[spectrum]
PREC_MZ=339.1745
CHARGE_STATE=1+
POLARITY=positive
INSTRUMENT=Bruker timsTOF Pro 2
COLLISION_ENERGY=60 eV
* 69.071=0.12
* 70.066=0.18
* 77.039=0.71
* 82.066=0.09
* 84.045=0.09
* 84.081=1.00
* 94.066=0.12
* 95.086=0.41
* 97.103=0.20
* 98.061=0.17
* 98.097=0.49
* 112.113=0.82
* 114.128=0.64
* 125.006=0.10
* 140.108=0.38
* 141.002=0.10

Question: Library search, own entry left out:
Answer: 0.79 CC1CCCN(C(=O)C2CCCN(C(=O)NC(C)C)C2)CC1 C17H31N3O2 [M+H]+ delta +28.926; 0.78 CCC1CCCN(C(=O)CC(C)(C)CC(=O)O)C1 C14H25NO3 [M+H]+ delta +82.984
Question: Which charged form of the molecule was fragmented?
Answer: [M+H]+
Question: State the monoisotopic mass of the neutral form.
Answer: 338.1664
Question: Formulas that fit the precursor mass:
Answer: C15H20F2N6O (+1.6 ppm), C17H26N2O3S (+2.4 ppm), C22H23FO2 (-2.9 ppm), C19H24F2O3 (-6.3 ppm), C9H23ClN10O2 (-6.4 ppm); 43 CHNOPSFCl formulas within 10 ppm
Question: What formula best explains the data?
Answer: C17H26N2O3S
Question: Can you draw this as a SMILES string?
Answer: CCC1CCCN(C(=O)NCCCS(=O)(=O)c2ccccc2)C1
